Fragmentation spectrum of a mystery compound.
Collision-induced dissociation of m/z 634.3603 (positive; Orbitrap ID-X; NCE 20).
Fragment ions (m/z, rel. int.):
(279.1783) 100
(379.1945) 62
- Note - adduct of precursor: [M+NH4]+
- Write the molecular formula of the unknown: C35H52O5S2
- Please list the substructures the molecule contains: carboxylic acid; ester; phenol; thioether; benzene ring
- Candidate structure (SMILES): CC(C)(Sc1cc(C(C)(C)C)c(O)c(C(C)(C)C)c1)Sc1cc(C(C)(C)C)c(OC(=O)CCC(=O)O)c(C(C)(C)C)c1
- Library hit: Succinobucol
